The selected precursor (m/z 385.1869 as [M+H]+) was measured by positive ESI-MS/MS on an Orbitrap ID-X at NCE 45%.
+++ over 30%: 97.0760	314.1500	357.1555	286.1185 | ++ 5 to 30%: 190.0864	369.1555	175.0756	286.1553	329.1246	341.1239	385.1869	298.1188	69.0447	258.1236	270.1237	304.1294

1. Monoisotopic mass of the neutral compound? 384.1798
2. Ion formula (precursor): C20H25N4O4+
3. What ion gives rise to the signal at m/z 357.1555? C18H21N4O4+
4. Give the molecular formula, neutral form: C20H24N4O4
5. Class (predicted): Purines and purine derivatives
6. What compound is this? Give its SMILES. Cn1c(C=Cc2ccc(OC)c(OC)c2)nc2c1c(=O)n(CC)c(=O)n2CC
7. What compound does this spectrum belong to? Istradefylline
